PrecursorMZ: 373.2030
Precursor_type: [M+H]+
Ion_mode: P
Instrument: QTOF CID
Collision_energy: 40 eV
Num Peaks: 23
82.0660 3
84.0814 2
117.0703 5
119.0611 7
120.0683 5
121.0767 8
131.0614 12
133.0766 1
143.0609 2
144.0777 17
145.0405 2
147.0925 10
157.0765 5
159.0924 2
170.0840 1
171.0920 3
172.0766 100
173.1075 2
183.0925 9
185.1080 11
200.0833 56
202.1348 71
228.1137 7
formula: C23H24N4O
groups: amide, benzene ring, pyridine, indole, piperidine
smiles: Cc1ccc2[nH]c(C(=O)N3CCC(c4c[nH]c5ncccc45)CC3)cc2c1C
